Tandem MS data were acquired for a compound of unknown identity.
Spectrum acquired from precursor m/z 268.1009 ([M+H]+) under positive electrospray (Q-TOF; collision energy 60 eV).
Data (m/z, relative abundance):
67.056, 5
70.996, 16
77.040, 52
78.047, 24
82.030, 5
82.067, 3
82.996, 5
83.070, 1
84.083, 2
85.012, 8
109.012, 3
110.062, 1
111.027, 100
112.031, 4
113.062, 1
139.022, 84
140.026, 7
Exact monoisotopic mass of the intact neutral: 267.0929. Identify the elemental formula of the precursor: C13H18NO3S+. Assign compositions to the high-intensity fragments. 139.022 C7H7OS+; 111.027 C6H7S+; 82.030 C4H4NO+; 77.040 C6H5+; 67.056 C5H7+. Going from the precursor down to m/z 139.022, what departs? C6H11NO2. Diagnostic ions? 84.083 = tetrahydropyridinium (piperidine type). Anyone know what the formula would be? C13H17NO3S. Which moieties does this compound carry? carboxylic acid, amide, piperidine, thiophene. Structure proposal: Cc1cc(C(=O)N2CCC(C(=O)O)CC2)c(C)s1.
